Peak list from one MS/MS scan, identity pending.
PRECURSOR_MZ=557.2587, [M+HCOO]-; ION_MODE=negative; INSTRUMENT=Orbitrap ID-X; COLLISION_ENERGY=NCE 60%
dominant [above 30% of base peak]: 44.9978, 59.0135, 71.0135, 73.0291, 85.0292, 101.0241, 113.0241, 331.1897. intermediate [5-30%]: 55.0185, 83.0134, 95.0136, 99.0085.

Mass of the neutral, [M+HCOO]- basis: 557.2587 - 44.9982 = 512.2605 Da
For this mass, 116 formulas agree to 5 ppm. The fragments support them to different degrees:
C25H43F3O3S2 -0.1 ppm, 100%
C23H40N6O3S2 +0.3 ppm, 100%
C23H32N10O4 -0.6 ppm, 100%
C30H40O5S +1.7 ppm, 100%
C26H40O10 -3.2 ppm, 100%
Tied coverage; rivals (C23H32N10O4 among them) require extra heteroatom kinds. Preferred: C26H40O10, -3.2 ppm, RDBE 7.
Given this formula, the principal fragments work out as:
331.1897 C20H27O4-, loss of C7H14O8
113.0241 C5H5O3-, loss of C22H36O9; hexuronic-acid or hexose ring fragment
101.0241 C4H5O3-, loss of C23H36O9
85.0292 C4H5O2-, loss of C23H36O10
73.0291 C3H5O2-, loss of C24H36O10
71.0135 C3H3O2-, loss of C24H38O10
59.0135 C2H3O2-, loss of C25H38O10; acetate or sugar cross-ring ion
55.0185 C3H3O-, loss of C24H38O11
44.9978 CHO2-, loss of C26H40O10
Each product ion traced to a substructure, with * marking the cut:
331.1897 *C1CCC2(C)C(CC=C3C(=O)OCC3O)C(=C)CCC2C1(C)CO
113.0241 *C=C1C(=O)OCC1O
101.0241 *C(O)C(O)C(*)CO
73.0291 *C(O)C(*)CO
Detected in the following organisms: Andrographis paniculata
The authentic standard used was 3-O-beta-D-Glucopyranosylandrographolide, C26H40O10, SMILES C=C1CCC2C(C)(CO)C(OC3OC(CO)C(O)C(O)C3O)CCC2(C)C1CC=C1C(=O)OCC1O.
